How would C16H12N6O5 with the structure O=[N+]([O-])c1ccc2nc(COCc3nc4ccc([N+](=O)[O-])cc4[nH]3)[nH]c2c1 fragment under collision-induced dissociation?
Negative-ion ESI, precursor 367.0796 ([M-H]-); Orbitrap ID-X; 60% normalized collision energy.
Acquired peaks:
104.038 3
130.053 5
132.033 16
144.033 2
145.041 2
146.048 28
160.027 6
162.031 100
176.046 16
190.025 15
192.041 30
